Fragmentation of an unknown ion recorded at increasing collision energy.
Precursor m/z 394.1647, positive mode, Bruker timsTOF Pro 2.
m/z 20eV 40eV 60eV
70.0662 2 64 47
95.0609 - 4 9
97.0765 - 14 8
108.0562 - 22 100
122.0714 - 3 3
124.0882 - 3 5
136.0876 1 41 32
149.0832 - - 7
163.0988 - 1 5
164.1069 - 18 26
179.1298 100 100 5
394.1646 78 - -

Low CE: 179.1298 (C9H15N4+) most intense. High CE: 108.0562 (C5H6N3+) most intense.
- By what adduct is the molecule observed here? [M+H]+
- Which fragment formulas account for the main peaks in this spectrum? 179.1298 C9H15N4+, 136.0876 C7H10N3+, 108.0562 C5H6N3+, 97.0765 C5H9N2+, 70.0662 C4H8N+
- Give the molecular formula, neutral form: C18H24ClN5O3
- Molecule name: N-(4-chloro-2,5-dimethoxyphenyl)-2-[4-(1-methyl-1H-pyrazol-4-yl)piperazin-1-yl]acetamide
- Connectivity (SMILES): COc1cc(NC(=O)CN2CCN(c3cnn(C)c3)CC2)c(OC)cc1Cl
